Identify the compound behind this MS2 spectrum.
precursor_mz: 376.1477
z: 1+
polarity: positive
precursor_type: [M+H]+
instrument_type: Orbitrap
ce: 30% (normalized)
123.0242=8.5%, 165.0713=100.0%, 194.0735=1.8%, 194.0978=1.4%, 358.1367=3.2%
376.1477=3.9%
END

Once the [M+H]+ adduct is accounted for, M = 376.1477 - 1.0073 = 375.1404 Da.
Candidate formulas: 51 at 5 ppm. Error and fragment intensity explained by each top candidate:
C16H20F3N3O4 -0.4 ppm, 100%
C21H23ClFNO2 +0.8 ppm, 100%
C19H19F2N3O3 +2.6 ppm, 100%
C11H18FN9O5 -2.9 ppm, 100%
Tie-break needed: C21H23ClFNO2 = C16H20F3N3O4 on fragment coverage. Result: C21H23ClFNO2 (+0.8 ppm, RDBE 10).
Fragment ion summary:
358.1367 C21H22ClFNO+, loss of water (H2O)
165.0713 C10H10FO+, loss of C11H14ClNO
123.0242 C7H4FO+, loss of C14H20ClNO
Assign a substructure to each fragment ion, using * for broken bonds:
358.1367 *C1(c2ccc(Cl)cc2)CCN(CCCC(=O)c2ccc(F)cc2)CC1
165.0713 *CCCC(=O)c1ccc(F)cc1
123.0242 *C(=O)c1ccc(F)cc1
Which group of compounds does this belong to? Carbonyl compounds
Compound: haloperidol. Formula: C21H23ClFNO2. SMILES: c1cc(C(=O)CCCN2CCC(O)(c3ccc(Cl)cc3)CC2)ccc1F.
